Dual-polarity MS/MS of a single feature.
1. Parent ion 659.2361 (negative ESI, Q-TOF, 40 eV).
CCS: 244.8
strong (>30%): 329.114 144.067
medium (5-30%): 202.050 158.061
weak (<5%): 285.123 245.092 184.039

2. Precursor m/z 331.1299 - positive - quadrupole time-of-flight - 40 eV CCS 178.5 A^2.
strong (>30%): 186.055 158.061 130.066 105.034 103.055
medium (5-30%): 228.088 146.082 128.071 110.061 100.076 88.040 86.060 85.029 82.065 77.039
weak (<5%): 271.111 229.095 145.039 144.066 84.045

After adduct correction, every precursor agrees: 330.1217 from 659.2361 as [2M-H]-, 330.1226 from 331.1299 as [M+H]+.
Question: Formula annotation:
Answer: C17H18N2O5
Question: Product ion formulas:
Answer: from the [M+H]+ precursor, 186.055 C11H8NO2+; 158.061 C10H8NO+; 130.066 C9H8N+; 128.071 C6H10NO2+; 86.060 C4H8NO+
Question: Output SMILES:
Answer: O=C(O)CC1CN(C(=O)Cc2coc(-c3ccccc3)n2)CCO1
